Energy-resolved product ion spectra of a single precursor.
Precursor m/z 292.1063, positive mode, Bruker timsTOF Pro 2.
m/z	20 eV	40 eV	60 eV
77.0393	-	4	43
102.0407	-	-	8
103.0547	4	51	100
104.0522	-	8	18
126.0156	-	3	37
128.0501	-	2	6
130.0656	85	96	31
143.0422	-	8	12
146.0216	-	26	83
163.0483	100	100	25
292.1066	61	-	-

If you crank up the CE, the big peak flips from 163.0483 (C6H6F3N2+) to 103.0547 (C8H7+).
ADDUCT	[M+H]+
FORMULA	C15H12F3N3
SMILES	CC(Nc1ccc(C(F)(F)F)cn1)c1ccc(C#N)cc1
